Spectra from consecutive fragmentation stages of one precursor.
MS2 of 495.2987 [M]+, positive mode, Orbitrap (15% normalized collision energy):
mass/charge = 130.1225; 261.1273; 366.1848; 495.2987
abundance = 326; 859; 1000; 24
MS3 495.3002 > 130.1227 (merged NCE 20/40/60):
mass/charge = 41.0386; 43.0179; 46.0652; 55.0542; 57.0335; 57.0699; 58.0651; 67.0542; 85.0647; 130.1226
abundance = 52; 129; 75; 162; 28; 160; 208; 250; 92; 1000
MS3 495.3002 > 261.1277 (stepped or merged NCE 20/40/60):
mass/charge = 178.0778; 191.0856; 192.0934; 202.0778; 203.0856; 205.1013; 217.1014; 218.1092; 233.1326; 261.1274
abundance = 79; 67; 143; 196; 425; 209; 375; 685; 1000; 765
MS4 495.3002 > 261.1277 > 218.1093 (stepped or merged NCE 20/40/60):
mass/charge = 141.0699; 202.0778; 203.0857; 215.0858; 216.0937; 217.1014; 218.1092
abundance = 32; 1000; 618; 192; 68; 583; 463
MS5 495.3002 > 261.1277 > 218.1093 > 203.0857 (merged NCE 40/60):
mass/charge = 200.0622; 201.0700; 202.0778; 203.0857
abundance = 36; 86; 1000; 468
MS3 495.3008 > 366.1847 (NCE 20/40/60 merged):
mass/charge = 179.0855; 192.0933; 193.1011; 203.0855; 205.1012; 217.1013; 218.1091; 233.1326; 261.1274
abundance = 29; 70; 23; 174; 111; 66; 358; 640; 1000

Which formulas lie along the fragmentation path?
C33H39N2O2+ -(C26H23NO)-> C7H16NO+
C33H39N2O2+ -(C14H22N2O)-> C19H17O+ -(C2H3O)-> C17H14+ -(CH3)-> C16H11+
C33H39N2O2+ -(C7H15NO)-> C26H24NO+
FORMULA: C33H39N2O2+
SMILES: c1cc(-c2ccc(C)cc2)cc2c1CCCC(C(=O)Nc1ccc(C[N+](C)(C)C3CCOCC3)cc1)=C2
